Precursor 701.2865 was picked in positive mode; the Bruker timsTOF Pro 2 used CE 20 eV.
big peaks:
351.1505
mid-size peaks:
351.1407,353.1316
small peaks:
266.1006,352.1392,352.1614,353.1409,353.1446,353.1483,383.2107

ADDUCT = [2M+H]+
NEUTRAL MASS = 350.1413
FORMULA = C16H22N4O3S
